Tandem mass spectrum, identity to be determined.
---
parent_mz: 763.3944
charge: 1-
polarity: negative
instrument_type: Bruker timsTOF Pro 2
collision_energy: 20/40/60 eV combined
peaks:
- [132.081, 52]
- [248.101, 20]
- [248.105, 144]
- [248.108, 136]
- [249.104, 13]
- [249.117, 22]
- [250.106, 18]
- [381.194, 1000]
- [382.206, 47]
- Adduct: [2M-H]-
- Formula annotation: C21H26N4O3
- From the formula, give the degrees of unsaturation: 11
- Top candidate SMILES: Cc1nc(N2CCOCC2)[nH]c(=O)c1CCC(=O)N1c2ccccc2CC1C
